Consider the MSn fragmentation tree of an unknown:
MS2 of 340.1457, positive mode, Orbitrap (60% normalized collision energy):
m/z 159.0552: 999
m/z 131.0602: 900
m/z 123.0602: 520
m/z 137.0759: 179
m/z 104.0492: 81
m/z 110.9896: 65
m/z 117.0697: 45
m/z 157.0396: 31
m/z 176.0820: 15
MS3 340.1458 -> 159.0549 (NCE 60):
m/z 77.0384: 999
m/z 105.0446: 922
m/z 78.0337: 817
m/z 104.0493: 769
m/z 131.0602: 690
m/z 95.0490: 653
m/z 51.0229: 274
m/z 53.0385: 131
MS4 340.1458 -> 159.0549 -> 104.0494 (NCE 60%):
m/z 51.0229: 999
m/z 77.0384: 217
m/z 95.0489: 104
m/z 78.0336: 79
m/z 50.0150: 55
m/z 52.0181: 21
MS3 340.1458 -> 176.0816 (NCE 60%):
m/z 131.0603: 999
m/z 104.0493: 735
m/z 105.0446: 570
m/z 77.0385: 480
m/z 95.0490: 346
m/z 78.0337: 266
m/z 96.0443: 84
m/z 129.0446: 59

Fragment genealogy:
C19H19FN3O2+ -(C10H12FNO)-> C9H7N2O+ -(C2HNO)-> C7H6N+
C19H19FN3O2+ -(C10H9FO)-> C9H10N3O+
{"adduct": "[M+H]+", "formula": "C19H18FN3O2", "smiles": "Cc1cc(CCC(=O)NCc2nccnc2-c2ccoc2)ccc1F"}
